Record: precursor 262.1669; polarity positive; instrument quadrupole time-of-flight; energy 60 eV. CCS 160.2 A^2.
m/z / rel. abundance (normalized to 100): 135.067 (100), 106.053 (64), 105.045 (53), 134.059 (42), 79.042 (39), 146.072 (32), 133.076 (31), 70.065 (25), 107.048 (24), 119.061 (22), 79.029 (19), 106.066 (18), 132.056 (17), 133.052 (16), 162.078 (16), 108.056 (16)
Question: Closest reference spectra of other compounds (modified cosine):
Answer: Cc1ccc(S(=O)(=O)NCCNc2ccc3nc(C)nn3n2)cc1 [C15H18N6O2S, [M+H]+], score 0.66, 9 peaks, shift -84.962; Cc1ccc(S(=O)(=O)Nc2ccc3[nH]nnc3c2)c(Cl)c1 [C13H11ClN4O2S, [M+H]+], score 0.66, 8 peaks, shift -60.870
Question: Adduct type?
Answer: [M+H]+
Question: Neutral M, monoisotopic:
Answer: 261.1590
Question: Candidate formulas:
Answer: C13H19N5O (+2.5 ppm), C11H24N3O2P (-3.8 ppm), C13H27NS2 (+4.3 ppm), C12H24ClN3O (-4.5 ppm), C12H23NO5 (+7.7 ppm); 7 CHNOPSFCl formulas within 10 ppm
Question: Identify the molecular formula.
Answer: C13H19N5O
Question: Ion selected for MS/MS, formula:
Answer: C13H20N5O+
Question: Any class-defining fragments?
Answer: 70.065 = pyrrolinium (proline/pyrrolidine immonium)
Question: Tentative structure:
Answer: Cc1nc2ccc(N3CCCC3C(C)(C)O)nn2n1
